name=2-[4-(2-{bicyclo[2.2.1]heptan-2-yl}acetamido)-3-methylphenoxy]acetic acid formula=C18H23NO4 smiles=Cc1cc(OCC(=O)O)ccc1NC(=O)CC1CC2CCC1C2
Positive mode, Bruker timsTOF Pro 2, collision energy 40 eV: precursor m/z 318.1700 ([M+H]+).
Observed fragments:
136.0761;999[C8H10NO+] 108.0812;797[C7H10N+] 95.0860;722[C7H11+] 109.1018;555[C8H13+] 180.0662;487[C9H10NO3+] 93.0579;295[C6H7N+] 123.0682;272[C7H9NO+] 122.0605;235[C7H8NO+] 67.0552;192[C5H7+] 318.1707;164[C18H24NO4+] 106.0657;132[C7H8N+] 165.0542;90[C9H9O3+] 91.0548;82[C7H7+] 182.0819;81[C9H12NO3+] 107.0495;64[C7H7O+] 93.0706;59[C7H9+]
CCS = 183.9
